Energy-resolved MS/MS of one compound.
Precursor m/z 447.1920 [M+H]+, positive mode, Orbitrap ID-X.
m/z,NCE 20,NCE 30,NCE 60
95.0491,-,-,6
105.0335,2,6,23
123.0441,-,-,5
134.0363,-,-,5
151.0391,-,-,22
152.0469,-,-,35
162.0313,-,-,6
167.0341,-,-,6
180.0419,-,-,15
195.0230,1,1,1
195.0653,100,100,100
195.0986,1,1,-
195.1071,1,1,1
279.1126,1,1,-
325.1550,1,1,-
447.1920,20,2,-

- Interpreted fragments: 195.0653 C10H11O4+; 180.0419 C9H8O4+; 152.0469 C8H8O3+; 151.0391 C8H7O3+; 105.0335 C7H5O+
- Empirical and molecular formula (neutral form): C26H26N2O5
- 2D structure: COc1ccc(C(=O)Nc2ccc3c(c2)CN(C(=O)c2ccccc2)CC3)c(OC)c1OC
